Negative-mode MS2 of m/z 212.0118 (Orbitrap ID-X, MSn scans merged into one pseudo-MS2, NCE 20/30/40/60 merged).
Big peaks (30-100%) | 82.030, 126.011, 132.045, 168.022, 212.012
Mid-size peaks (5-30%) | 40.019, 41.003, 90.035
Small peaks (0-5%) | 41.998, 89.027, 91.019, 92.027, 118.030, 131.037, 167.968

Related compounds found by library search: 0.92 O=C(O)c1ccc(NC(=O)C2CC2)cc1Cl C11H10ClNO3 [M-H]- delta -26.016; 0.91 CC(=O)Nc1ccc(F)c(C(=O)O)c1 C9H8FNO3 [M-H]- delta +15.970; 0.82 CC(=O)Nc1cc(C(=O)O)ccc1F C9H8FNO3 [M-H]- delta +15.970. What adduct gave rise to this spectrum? [M-H]-. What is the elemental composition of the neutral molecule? C9H8ClNO3. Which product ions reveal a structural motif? 41.998 = cyanate. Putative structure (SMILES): CC(=O)Nc1ccc(C(=O)O)c(Cl)c1.
